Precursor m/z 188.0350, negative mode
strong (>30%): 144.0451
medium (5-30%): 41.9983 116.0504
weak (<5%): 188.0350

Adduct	[M-H]-
Formula	C10H7NO3
Fragments	144.0451 C9H6NO-; 116.0504 C8H6N-; 41.9983 CNO-
Neutral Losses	CO2 (carbon dioxide) to 144.0451
Class	Organoheterocyclic compounds > Isoquinolines and derivatives
Smiles	c12ccccc1c(C(=O)O)c[nH]c2=O
Instrument	Orbitrap ID-X, MSn scans merged into one pseudo-MS2
Collision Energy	stepped or merged NCE 20/30/40/60
